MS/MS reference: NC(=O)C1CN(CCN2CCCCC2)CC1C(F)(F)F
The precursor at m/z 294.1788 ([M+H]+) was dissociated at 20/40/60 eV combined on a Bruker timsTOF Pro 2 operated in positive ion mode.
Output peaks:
84.081 [3] [C5H10N+]  112.112 [100] [C7H14N+]  164.069 [15] [C7H9F3N+]  209.090 [20] [C8H12F3N2O+]
294.180 [69] [C13H23F3N3O+]
